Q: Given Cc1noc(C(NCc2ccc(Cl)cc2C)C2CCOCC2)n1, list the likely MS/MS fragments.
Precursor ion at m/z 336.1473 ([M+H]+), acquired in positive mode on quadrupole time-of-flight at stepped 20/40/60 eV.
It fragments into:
252.1157  26
139.0314  100
103.0552  10
77.0399  4
